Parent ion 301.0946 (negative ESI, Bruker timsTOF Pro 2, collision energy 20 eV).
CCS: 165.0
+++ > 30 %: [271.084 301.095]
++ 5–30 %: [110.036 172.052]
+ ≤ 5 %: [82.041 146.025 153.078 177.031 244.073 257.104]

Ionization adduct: [M-H]-
Give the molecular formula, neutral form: C14H14N4O4
Best-matching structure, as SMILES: O=C(c1cccc2c1OCO2)N1CCOCC1c1nc[nH]n1
